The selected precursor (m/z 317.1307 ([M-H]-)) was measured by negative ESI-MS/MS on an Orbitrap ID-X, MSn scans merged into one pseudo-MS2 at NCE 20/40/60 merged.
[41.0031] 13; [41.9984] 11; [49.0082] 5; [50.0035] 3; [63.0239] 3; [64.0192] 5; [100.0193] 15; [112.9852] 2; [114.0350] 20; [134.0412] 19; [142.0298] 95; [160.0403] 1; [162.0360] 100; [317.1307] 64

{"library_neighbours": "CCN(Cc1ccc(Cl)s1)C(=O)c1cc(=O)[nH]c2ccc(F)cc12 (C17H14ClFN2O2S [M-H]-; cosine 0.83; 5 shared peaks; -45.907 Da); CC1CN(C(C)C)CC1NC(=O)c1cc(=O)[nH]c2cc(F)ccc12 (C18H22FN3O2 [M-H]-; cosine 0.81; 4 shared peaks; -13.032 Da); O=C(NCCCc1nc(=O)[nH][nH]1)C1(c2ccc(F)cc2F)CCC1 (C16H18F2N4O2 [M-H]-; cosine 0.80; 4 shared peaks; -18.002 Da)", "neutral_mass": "318.1380", "formula": "C17H19FN2O3", "fragments": "162.0360 C9H5FNO-, 142.0298 C9H4NO-, 134.0412 C8H5FN-, 114.0350 C8H4N-, 41.0031 C2HO-", "diagnostic_ions": "41.9984 = cyanate", "groups": "amide; benzene ring; pyridine; morpholine; aryl fluoride", "smiles": "CCC1(C)COCCN1C(=O)c1cc(=O)[nH]c2ccc(F)cc12"}
